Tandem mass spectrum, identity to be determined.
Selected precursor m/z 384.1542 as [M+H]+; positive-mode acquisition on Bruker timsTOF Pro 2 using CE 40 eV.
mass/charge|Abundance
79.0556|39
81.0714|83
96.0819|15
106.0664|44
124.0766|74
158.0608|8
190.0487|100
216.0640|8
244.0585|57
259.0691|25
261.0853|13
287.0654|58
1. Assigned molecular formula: C18H20F3N3O3
2. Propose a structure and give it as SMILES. O=C(NC1CCN(c2cccc(OC(F)(F)F)c2)C1=O)N1CCC2CC2C1
